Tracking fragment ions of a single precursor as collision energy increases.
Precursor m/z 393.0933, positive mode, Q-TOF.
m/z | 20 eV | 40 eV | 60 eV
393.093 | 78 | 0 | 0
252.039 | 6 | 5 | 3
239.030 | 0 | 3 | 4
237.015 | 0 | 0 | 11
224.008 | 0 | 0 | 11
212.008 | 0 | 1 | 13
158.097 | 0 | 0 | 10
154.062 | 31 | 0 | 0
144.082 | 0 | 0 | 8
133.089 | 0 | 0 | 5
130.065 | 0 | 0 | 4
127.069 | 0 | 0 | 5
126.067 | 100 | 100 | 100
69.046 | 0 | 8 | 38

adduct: [M+H]+
formula: C17H21BrN4O2
smiles: CCc1cc(Br)cc2c1N(C(=O)Cn1nc(C)n(C)c1=O)CCC2
